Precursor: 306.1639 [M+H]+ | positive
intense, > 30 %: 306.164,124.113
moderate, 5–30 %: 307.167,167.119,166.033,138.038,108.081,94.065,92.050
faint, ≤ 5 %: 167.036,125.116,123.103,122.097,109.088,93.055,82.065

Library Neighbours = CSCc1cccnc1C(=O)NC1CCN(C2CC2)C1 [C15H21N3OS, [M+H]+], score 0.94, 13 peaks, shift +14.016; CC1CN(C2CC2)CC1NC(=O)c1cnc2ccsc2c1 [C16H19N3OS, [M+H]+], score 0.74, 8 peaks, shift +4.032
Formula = C16H23N3OS
Smiles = CSCc1cccnc1C(=O)NC1CN(C2CC2)CC1C
Instrument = Bruker timsTOF Pro 2
Collision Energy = stepped 20/40/60 eV
Ccs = 169.9
